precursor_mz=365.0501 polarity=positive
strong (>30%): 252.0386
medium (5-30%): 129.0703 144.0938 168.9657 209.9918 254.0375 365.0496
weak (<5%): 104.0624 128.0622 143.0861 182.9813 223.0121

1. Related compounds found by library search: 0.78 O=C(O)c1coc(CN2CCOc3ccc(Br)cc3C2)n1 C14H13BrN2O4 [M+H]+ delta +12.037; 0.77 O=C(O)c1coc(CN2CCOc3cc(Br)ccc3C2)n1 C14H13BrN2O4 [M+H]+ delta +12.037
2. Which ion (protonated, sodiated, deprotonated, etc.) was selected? [M+H]+
3. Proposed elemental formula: C16H17BrN2O3
4. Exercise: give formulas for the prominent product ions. 252.0386 C12H15BrN+, 209.9918 C9H9BrN+, 168.9657 C7H6Br+, 144.0938 C11H12+, 129.0703 C10H9+
5. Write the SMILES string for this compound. CC1CC(c2ccc(Br)cc2)CN1Cc1nc(C(=O)O)co1
6. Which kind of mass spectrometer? Bruker timsTOF Pro 2
7. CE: stepped 20/40/60 eV
8. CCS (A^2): 179.1
